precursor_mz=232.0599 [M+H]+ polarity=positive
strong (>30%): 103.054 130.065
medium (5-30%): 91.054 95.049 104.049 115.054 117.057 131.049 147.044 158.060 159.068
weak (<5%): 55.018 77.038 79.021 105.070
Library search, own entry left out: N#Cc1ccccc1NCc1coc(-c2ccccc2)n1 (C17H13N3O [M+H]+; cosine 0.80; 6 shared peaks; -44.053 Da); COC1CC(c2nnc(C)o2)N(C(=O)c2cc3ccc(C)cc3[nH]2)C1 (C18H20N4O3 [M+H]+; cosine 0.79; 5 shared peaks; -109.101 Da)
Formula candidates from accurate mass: C10H11F2NOS (-1.4 ppm), C7H10ClN5O2 (+1.4 ppm), C6H10N5O3P (+2.2 ppm), C12H9NO4 (-2.3 ppm), C7H9F4NO3 (+3.3 ppm); 6 CHNOPSFCl formulas within 5 ppm
Provide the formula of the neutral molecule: C12H9NO4
Annotated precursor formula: C12H10NO4+
Fragmentation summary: 159.068 C10H9NO+, 158.060 C10H8NO+, 130.065 C9H8N+, 117.057 C8H7N+, 105.070 C8H9+, 103.054 C8H7+, 91.054 C7H7+, 77.038 C6H5+
Which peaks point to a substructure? 91.054 = benzyl/tropylium; 77.038 = phenyl
Suggested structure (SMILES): O=C(O)c1cc(-c2ccc3c(c2)CCO3)on1
Instrument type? Orbitrap ID-X
Energy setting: NCE 60
